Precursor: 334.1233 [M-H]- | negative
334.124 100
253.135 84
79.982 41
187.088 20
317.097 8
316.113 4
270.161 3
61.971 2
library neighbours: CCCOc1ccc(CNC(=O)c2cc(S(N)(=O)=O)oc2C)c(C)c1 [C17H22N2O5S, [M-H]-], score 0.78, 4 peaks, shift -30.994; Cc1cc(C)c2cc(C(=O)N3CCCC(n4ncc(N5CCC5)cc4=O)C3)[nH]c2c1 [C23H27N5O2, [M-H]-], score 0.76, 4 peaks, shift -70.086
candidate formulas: C16H21N3O3S (+0.6 ppm), C14H26NO4PS (-4.3 ppm), C9H24ClFN5O3P (+4.9 ppm); 56 CHNOPSFCl formulas within 10 ppm
formula: C16H21N3O3S
fragments: 317.097 C16H17N2O3S-, 316.113 C16H18N3O2S-, 253.135 C16H17N2O-, 187.088 C11H11N2O-, 79.982 H2NO2S-
groups: amide, sulfonamide, benzene ring, indole, pyrrolidine
smiles: Cc1ccc2[nH]c(C(=O)N3CCCC3CS(N)(=O)=O)cc2c1C
instrument: Bruker timsTOF Pro 2
collision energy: 20 eV
ccs: 179.8
